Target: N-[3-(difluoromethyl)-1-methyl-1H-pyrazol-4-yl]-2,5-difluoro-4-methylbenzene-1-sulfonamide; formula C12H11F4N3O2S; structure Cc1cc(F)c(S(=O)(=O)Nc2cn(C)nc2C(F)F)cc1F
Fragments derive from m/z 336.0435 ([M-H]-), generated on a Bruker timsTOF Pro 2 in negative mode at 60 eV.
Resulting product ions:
MAJOR (over 30%): 107.031,127.036
MODERATE (5 to 30%): 126.047,87.024,144.025,217.047,236.044
MINOR (up to 5%): 197.039
CCS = 167.7
